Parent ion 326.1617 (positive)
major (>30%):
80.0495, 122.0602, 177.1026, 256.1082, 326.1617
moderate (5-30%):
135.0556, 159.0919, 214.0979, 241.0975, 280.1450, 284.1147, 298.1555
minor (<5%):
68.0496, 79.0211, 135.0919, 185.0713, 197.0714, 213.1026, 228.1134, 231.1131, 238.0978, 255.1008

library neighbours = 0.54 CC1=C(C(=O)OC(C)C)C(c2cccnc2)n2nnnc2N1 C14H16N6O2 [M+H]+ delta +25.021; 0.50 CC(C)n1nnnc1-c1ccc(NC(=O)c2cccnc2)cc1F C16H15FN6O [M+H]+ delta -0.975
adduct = [M+H]+
neutral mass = 325.1539
candidate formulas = C14H28FNO2S2 (-0.4 ppm), C17H19N5O2 (+1.7 ppm), C9H20F5N5O2 (+2.2 ppm), C17H27NOS2 (+3.1 ppm), C16H24ClN3O2 (-3.9 ppm); 15 CHNOPSFCl formulas within 5 ppm
formula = C17H19N5O2
fragments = 284.1147 C14H14N5O2+, 135.0556 C7H7N2O+, 122.0602 C7H8NO+, 80.0495 C5H6N+
smiles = CC(C)n1nnc2ccc(NC(=O)CCn3cccc3)cc2c1=O
instrument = Orbitrap ID-X
collision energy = NCE 20
